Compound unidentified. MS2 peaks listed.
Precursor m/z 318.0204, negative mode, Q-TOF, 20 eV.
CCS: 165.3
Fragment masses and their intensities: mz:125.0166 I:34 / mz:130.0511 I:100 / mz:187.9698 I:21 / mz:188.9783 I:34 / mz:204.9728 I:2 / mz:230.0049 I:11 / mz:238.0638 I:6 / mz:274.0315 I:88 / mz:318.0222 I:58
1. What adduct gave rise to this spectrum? [M-H]-
2. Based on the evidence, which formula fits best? C12H14ClNO5S
3. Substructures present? carboxylic acid; sulfonamide; benzene ring; morpholine; aryl chloride
4. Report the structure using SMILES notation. O=C(O)C1COCCN1S(=O)(=O)Cc1ccccc1Cl
